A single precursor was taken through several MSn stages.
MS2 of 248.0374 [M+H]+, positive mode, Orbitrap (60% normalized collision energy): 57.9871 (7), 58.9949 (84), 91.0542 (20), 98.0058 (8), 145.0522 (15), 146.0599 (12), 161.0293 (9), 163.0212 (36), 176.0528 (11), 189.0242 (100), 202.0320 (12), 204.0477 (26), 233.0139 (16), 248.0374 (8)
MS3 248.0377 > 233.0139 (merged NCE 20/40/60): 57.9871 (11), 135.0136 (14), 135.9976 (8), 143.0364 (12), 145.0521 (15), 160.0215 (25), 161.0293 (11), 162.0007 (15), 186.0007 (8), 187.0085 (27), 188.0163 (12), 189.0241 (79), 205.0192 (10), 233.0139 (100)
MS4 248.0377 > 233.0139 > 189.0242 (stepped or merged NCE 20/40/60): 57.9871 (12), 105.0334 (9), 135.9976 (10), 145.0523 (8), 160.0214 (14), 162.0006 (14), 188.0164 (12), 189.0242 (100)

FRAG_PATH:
C12H10NO3S+ -(CH3)-> C11H7NO3S+ -(CO2)-> C10H7NOS+
{"formula": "C12H9NO3S", "smiles": "O=C(O)c1cnc(-c2ccc3c(c2)CCO3)s1"}
